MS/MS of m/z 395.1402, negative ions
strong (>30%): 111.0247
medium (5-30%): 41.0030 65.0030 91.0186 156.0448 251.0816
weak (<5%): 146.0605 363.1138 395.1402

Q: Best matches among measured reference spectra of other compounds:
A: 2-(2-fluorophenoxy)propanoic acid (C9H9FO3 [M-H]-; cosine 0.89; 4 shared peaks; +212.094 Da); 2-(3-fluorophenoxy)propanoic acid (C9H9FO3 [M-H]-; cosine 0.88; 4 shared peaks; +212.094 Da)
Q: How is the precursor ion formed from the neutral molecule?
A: [M-H]-
Q: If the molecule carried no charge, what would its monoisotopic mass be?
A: 396.1485
Q: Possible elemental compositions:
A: C22H21FN2O4 (-2.7 ppm), C12H25ClN8O3S (+4.0 ppm), C13H24N4O10 (-4.5 ppm); 66 CHNOPSFCl formulas within 5 ppm
Q: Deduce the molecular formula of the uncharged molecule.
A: C22H21FN2O4
Q: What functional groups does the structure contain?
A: ester; amide; methoxy; benzene ring; indole; pyrrolidine; aryl fluoride
Q: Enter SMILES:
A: COC(=O)C1CC(Oc2ccccc2F)CN1C(=O)Cc1c[nH]c2ccccc12
Q: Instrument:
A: Orbitrap ID-X, MSn scans merged into one pseudo-MS2
Q: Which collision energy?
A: merged NCE 20/30/40/60
